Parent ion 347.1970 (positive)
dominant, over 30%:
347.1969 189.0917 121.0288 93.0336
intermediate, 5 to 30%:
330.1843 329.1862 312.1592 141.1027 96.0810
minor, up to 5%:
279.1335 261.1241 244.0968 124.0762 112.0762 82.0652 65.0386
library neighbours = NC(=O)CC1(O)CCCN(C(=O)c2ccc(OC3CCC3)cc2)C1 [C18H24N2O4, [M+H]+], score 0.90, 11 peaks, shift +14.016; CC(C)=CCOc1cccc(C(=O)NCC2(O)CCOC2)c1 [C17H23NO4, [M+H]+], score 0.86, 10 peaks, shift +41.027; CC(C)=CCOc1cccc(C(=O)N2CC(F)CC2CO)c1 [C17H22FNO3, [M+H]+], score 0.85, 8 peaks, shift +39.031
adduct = [M+H]+
candidate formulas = C19H26N2O4 (+1.3 ppm), C16H30ClF3O2 (+3.1 ppm), C18H31ClO4 (-3.9 ppm), C19H29ClF2O (+6.4 ppm), C17H25F3N2O2 (+8.4 ppm); 39 CHNOPSFCl formulas within 10 ppm
formula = C19H26N2O4
fragments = 189.0917 C12H13O2+; 121.0288 C7H5O2+; 93.0336 C6H5O+
rdbe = 8
smiles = NC(=O)CC1(O)CCCN(C(=O)c2cccc(OC3CCCC3)c2)C1
instrument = Bruker timsTOF Pro 2
collision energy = stepped 20/40/60 eV
ccs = 189.5
